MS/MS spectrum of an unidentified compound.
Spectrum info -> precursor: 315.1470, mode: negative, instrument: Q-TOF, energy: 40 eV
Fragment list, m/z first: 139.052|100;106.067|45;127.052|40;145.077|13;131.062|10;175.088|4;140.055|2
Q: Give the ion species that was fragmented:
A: [M-H]-
Q: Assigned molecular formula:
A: C16H20N4O3
Q: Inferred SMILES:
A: CCN1C(=O)C2CN(C(=O)c3cc[nH]c3C3CC3)CCN2C1=O
